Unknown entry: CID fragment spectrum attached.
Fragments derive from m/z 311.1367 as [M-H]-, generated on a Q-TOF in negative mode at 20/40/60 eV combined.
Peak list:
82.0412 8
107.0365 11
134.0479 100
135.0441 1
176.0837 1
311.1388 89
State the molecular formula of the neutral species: C14H16N8O
What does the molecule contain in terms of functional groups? lactam, pyrazole
Structure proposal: CN1C(=O)CC(Nc2nccn3cnnc23)C1c1ccnn1C
What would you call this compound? (4R,5R)-1-methyl-5-(1-methyl-1H-pyrazol-5-yl)-4-({[1,2,4]triazolo[4,3-a]pyrazin-8-yl}amino)pyrrolidin-2-one
